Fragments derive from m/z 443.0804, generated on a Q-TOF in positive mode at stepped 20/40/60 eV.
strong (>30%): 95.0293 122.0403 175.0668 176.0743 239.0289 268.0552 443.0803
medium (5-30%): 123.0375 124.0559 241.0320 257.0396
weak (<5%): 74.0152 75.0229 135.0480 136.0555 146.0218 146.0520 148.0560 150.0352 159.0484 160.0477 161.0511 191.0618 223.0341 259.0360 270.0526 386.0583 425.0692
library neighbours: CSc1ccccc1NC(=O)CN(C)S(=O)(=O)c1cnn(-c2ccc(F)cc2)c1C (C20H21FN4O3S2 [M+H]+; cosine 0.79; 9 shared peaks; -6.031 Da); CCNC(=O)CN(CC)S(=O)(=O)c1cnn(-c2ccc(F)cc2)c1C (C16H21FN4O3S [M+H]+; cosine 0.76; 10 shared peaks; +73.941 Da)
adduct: [M+H]+
candidate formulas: C18H14F4N4O3S (+1.9 ppm), C21H13F3N4O2S (+4.5 ppm), C23H14F4N2OS (-7.2 ppm); 355 CHNOPSFCl formulas within 10 ppm
formula: C18H14F4N4O3S
precursor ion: C18H15F4N4O3S+
smiles: Cc1c(S(=O)(=O)NCC(=O)Nc2ccc(F)c(F)c2F)cnn1-c1ccc(F)cc1
